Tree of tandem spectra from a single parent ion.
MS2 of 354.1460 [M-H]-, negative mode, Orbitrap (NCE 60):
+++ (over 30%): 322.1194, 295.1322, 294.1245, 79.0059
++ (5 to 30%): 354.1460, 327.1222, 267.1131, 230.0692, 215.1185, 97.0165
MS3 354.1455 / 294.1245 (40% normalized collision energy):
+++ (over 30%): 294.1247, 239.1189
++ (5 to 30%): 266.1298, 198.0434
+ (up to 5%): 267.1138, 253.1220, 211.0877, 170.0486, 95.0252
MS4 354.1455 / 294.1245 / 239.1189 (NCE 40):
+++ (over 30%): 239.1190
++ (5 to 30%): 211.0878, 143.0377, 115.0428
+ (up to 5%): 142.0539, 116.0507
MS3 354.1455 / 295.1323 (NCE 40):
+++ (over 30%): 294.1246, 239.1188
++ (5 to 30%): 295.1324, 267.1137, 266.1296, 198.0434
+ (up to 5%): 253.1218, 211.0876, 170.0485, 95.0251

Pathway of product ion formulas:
C19H20N3O4-, minus C2H4O2 gives C17H16N3O2-, minus C2HNO gives C15H15N2O-
formula: C19H21N3O4
smiles: COC(=O)Cc1cc(=O)n(-c2ccc(C(=O)N3C4CCC3CC4)cc2)[nH]1
